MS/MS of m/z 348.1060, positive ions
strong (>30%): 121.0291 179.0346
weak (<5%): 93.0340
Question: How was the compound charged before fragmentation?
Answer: [M+H]+
Question: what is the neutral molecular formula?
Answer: C15H16F3NO5
Question: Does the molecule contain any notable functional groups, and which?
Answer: carboxylic acid, amide, benzene ring, morpholine, trifluoromethyl
Question: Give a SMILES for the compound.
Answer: O=C(O)COc1ccc(C(=O)N2CCOCC2CC(F)(F)F)cc1
Question: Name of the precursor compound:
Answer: 2-{4-[3-(2,2,2-trifluoroethyl)morpholine-4-carbonyl]phenoxy}acetic acid
Question: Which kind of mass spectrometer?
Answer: Bruker timsTOF Pro 2
Question: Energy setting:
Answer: 40 eV
Question: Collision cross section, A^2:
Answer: 174.4
